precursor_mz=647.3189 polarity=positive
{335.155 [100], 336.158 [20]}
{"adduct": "[2M+Na]+", "formula": "C16H22F2N2O2", "instrument": "Bruker timsTOF Pro 2", "collision_energy": "20 eV", "ccs": "260.4"}
